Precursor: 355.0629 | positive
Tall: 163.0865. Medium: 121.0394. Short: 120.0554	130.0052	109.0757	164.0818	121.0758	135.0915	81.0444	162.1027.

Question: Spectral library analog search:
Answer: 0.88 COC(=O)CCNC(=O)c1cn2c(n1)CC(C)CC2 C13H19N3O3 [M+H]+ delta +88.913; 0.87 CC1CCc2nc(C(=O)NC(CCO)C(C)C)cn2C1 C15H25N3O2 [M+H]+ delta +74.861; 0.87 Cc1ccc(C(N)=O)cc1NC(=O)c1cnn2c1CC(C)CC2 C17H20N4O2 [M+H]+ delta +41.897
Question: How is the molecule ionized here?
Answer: [M+H]+
Question: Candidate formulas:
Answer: C11H18N2O7S2 (+0.2 ppm), C14H15ClN4O3S (+0.8 ppm), C11H19Cl2F3N2OS (+2.5 ppm), C14H17F3O3S2 (-4.2 ppm), C13H20Cl2N2O3S (-4.4 ppm); 75 CHNOPSFCl formulas within 5 ppm
Question: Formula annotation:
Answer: C14H15ClN4O3S
Question: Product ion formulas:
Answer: 163.0865 C9H11N2O+; 121.0394 C6H5N2O+
Question: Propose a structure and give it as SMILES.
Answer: CC1CCn2ncc(C(=O)NS(=O)(=O)c3ccc(Cl)cn3)c2C1
Question: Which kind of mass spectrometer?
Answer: Orbitrap ID-X
Question: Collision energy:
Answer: 60% (normalized)
